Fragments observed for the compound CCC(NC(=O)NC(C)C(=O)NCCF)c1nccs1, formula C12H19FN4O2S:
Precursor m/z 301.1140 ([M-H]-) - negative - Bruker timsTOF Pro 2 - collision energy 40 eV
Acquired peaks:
133.078/100 159.056/33 113.073/28(C5H9N2O-) 124.027/15(C5H4N2O2-) 139.050/10(C6H7N2O2-) 97.041/10
